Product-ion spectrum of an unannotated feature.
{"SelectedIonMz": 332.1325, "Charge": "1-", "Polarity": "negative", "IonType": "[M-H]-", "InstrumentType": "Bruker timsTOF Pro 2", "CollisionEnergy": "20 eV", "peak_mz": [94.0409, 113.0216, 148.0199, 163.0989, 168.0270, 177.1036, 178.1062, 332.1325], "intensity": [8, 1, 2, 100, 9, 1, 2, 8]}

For [M-H]- the neutral molecule weighs 332.1325 + 1.0073 = 333.1398.
The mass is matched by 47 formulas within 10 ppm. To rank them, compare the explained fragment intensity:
C16H17F2N5O -1.0 ppm, 100%
C11H20FN7O2S +4.4 ppm, 100%
C13H18F3N5O2 -4.5 ppm, 100%
Coverage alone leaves C16H17F2N5O and C13H18F3N5O2 tied. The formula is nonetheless C16H17F2N5O (-1.0 ppm, RDBE 10).
Interpreting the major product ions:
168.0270 C8H4F2NO-, loss of C8H12N4
163.0989 C8H11N4-, loss of C8H5F2NO
94.0409 C4H4N3-, loss of C12H12F2N2O
Cleavage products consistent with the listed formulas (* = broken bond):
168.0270 *C(=O)NCc1cc(F)ccc1F
163.0989 *N1CCN(c2cccnn2)CC1
94.0409 *N(*)c1cccnn1
Structure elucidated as O=C(NCc1cc(F)ccc1F)N1CCN(c2cccnn2)CC1; its formula is C16H17F2N5O.
